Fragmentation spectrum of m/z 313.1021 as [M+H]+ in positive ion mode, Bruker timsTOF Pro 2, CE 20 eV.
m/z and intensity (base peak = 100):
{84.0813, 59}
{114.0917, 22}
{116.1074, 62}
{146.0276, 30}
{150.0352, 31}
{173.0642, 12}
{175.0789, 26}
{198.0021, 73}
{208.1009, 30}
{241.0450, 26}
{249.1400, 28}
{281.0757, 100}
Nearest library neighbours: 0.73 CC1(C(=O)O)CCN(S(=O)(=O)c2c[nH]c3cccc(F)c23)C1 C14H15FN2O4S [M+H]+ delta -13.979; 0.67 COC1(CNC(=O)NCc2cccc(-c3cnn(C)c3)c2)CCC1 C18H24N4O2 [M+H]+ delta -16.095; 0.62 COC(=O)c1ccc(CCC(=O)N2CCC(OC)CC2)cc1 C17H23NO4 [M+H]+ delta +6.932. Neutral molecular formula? C14H17FN2O3S. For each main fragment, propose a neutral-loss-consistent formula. 281.0757 C13H14FN2O2S+, 241.0450 C10H10FN2O2S+, 198.0021 C8H5FNO2S+, 116.1074 C6H14NO+, 84.0813 C5H10N+. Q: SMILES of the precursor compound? C=CCN(CCOC)S(=O)(=O)c1c[nH]c2cccc(F)c12.
